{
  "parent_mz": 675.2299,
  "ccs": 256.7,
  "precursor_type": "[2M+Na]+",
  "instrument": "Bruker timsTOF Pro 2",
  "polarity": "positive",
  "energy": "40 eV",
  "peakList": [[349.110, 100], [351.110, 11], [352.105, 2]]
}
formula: C17H18N4OS
